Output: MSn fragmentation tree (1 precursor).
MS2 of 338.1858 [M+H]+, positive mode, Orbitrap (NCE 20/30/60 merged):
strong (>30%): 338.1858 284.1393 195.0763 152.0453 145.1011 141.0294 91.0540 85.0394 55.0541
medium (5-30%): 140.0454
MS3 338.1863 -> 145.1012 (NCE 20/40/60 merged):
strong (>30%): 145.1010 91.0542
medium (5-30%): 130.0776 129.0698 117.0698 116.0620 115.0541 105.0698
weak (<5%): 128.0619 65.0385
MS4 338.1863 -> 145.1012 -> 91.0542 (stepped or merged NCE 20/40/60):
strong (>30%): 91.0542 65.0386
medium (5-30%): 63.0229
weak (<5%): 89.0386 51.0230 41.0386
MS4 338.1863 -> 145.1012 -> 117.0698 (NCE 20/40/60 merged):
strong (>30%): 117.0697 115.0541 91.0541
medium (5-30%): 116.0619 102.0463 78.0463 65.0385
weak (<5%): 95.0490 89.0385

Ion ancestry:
C20H24N3O2+ -(C9H11N3O2)-> C11H13+ -(C4H6)-> C7H7+
C20H24N3O2+ -(C9H11N3O2)-> C11H13+ -(C2H4)-> C9H9+
Identify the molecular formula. C20H23N3O2
Structure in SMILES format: O=C(c1cnc(OCC2CC2)cn1)N1CCCC1Cc1ccccc1
